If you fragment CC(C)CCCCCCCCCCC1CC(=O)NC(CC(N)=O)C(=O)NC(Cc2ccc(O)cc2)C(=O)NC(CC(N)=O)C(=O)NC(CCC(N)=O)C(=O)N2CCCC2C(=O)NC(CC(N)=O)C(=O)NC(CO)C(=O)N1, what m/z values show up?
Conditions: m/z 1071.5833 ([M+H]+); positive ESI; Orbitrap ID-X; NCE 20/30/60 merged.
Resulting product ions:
Ion m/z & Relative intensity \\
70.065 & 1000 \\
136.076 & 384 \\
212.238 & 271 \\
70.029 & 190 \\
278.114 & 182 \\
87.055 & 180 \\
351.265 & 177 \\
91.054 & 147 \\
299.135 & 124 \\
107.049 & 108 \\
243.108 & 107 \\
368.293 & 104 \\
